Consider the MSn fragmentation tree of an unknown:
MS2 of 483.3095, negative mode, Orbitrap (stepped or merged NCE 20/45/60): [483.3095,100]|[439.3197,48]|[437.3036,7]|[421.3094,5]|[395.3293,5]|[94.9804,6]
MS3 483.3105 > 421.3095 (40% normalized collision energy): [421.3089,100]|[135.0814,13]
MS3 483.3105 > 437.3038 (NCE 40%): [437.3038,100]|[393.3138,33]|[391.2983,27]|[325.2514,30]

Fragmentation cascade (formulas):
C30H43O5- -(CH2O3)-> C29H41O2-
C30H43O5- -(CH2O2)-> C29H41O3-
Precursor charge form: [M-H]-
Predicted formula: C30H44O5
Which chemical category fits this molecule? Lipids and lipid-like molecules > Prenol lipids > Triterpenoids
Structural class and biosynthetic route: Terpenoids > Triterpenoids > Lupane triterpenoids
Proposed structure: C=C(C)C1CCC2(C(=O)O)CCC3(C(=O)O)C(CCC4C5(C)CCC(=O)C(C)(C)C5CCC43C)C12
